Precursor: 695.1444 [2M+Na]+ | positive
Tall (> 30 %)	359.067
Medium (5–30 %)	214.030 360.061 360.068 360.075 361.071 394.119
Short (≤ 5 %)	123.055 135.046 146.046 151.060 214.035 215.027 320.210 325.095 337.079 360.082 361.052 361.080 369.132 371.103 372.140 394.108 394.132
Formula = C15H16N2O5S
Fragments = 359.067 C15H16N2NaO5S+
Smiles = Cc1cc(C)c(S(=O)(=O)Nc2ccc(=O)n(C)c2)cc1C(=O)O
Instrument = Bruker timsTOF Pro 2
Collision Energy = 20/40/60 eV combined
Ccs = 248.6
